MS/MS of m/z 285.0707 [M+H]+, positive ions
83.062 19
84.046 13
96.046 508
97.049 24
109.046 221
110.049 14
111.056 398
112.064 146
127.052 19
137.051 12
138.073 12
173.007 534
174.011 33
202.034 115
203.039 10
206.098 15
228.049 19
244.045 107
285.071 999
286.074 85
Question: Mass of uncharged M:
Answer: 284.0631
Question: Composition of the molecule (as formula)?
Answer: C12H13FN2O3S
Question: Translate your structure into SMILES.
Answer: Cc1cc(F)cc(S(=O)(=O)NCc2cc(C)no2)c1
Question: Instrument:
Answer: Bruker timsTOF Pro 2
Question: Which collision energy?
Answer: 20 eV
Question: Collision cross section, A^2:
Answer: 167.9
